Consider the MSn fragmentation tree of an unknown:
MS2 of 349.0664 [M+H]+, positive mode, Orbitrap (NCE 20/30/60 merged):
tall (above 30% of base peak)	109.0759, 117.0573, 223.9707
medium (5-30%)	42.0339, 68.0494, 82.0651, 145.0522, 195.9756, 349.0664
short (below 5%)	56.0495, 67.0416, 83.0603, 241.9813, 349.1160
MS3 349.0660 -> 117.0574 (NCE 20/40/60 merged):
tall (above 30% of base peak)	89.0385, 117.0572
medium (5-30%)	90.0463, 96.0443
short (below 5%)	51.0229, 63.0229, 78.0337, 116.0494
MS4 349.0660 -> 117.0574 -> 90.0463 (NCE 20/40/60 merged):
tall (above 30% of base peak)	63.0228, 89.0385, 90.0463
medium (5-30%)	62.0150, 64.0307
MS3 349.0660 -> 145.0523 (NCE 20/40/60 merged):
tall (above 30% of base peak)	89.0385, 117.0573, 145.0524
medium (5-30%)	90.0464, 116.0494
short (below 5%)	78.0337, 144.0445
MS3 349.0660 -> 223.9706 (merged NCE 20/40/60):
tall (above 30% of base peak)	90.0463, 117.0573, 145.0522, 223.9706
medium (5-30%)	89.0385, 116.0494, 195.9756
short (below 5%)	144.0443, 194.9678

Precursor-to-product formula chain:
C15H18BrN4O+ -(C7H11BrN3O)-> C8H7N+ -(CHN)-> C7H6+
C15H18BrN4O+ -(C6H11BrN3)-> C9H7NO+
C15H18BrN4O+ -(C6H11N3)-> C9H7BrNO+
Question: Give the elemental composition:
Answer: C15H17BrN4O
Question: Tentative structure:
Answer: Cn1cc(CCNC(=O)c2cc(Br)cnc2C2CC2)cn1
